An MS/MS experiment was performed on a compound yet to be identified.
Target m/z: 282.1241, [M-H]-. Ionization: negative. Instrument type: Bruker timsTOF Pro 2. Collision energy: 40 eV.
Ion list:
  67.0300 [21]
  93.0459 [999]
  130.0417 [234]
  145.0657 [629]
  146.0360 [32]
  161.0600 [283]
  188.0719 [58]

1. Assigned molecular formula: C16H17N3O2
2. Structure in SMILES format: CCc1ccc2occ(C(=O)NC(C)c3cc[nH]n3)c2c1
